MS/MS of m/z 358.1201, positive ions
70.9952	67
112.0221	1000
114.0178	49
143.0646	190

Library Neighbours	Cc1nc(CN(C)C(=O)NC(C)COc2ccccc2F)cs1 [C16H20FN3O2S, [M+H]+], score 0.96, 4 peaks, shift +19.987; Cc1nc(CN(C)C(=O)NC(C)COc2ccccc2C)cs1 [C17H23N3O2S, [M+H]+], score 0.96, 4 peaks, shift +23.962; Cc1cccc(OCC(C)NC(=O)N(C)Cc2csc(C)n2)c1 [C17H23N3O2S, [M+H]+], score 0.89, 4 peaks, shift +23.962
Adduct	[M+H]+
Candidate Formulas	C16H18F3N3OS (+1.6 ppm), C15H29Cl2NS2 (+2.7 ppm), C10H17F2N5O7 (+9.0 ppm), C15H26ClF2NS2 (-9.8 ppm); 90 CHNOPSFCl formulas within 10 ppm
Formula	C16H18F3N3OS
Rdbe	8
Smiles	c1(C(F)(F)F)cccc(C(C)NC(=O)N(C)Cc2csc(C)n2)c1
Name	3-methyl-3-[(2-methyl-1,3-thiazol-4-yl)methyl]-1-{1-[3-(trifluoromethyl)phenyl]ethyl}urea
Instrument	Bruker timsTOF Pro 2
Collision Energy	40 eV
Ccs	173.5
